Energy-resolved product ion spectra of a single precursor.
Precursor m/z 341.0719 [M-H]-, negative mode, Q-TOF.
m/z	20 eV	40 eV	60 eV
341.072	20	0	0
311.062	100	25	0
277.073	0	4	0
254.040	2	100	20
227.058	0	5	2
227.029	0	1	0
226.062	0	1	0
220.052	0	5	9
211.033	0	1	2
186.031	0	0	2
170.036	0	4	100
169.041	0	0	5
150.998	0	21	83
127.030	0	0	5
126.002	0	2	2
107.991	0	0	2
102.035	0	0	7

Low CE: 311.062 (C15H11N4O2S-) most intense. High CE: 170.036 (C9H4N3O-) most intense.
1. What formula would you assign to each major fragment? 311.062 C15H11N4O2S-; 170.036 C9H4N3O-; 150.998 C6H3N2OS-
2. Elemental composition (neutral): C16H14N4O3S
3. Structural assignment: Cc1nnc(-c2cccc(C(=O)Nc3nc4c(s3)COCC4)c2)o1
